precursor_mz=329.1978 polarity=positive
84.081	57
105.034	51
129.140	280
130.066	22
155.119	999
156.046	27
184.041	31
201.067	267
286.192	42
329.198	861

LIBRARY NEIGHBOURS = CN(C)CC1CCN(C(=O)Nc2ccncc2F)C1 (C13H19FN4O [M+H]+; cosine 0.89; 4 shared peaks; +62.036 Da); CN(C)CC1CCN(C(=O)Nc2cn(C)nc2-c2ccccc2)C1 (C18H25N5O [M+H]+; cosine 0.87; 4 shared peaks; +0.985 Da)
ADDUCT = [M+H]+
FORMULA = C18H24N4O2
FRAGMENTS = 201.067 C11H9N2O2+, 184.041 C11H6NO2+, 155.119 C8H15N2O+, 129.140 C7H17N2+, 84.081 C5H10N+
SMILES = Cc1noc(-c2ccccc2)c1NC(=O)N1CCC(CN(C)C)C1
INSTRUMENT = Bruker timsTOF Pro 2
COLLISION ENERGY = 20/40/60 eV combined
CCS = 175.6
